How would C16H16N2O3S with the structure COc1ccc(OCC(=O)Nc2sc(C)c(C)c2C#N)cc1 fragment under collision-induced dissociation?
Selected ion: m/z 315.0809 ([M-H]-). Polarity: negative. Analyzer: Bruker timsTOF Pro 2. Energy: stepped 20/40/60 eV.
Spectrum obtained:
315.0815 <100%> C16H15N2O3S-, 150.0261 <74%> C7H6N2S-, 108.0227 <48%> C6H4O2-, 192.0360 <17%> C9H8N2OS-, 116.0381 <8%>, 65.0155 <6%>, 257.0752 <6%> C14H13N2OS-, 124.0221 <4%> C6H6NS-, 300.0585 <4%> C15H12N2O3S-, 117.0457 <4%>, 242.0531 <4%> C13H10N2OS-, 136.0218 <3%> C7H6NS-, 152.0170 <2%> C7H6NOS-
